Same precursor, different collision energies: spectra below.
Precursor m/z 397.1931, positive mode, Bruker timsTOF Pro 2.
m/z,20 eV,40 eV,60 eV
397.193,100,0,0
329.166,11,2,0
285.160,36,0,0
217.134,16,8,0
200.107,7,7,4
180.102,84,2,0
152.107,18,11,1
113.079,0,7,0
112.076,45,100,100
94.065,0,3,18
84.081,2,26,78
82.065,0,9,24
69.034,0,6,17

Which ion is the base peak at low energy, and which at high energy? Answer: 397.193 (C23H26FN2O3+) and 112.076 (C6H10NO+), respectively.
adduct: [M+H]+
fragments: 329.166 C19H22FN2O2+; 285.160 C17H21N2O2+; 217.134 C13H17N2O+; 152.107 C9H14NO+; 112.076 C6H10NO+; 94.065 C6H8N+; 84.081 C5H10N+; 82.065 C5H8N+
formula: C23H25FN2O3
smiles: O=C(Nc1cccc(COc2cccc(F)c2)c1)C1CCN(C(=O)C2CC2)CC1
